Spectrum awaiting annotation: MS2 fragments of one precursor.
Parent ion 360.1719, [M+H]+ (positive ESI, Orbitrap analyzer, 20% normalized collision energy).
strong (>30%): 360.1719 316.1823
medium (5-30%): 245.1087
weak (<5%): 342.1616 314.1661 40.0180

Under [M+H]+, neutral M equals 360.1719 - 1.0073 = 359.1646 Da.
Formula: C19H22FN3O3, +0.3 ppm, RDBE 10 (one of 34 candidates at 5 ppm).
Interpreting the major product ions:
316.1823 C18H23FN3O+, loss of carbon dioxide (CO2)
245.1087 C14H14FN2O+, loss of C5H9NO2
Bond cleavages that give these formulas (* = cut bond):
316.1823 *c1cn(C2CC2)c2cc(N3CCN(CC)CC3)c(F)cc2c1=O
Classification: Quinolines and derivatives / Quinoline carboxylic acids
Answer: Enrofloxacin; C19H22FN3O3; CCN1CCN(c2cc3c(cc2F)c(=O)c(C(=O)O)cn3C2CC2)CC1
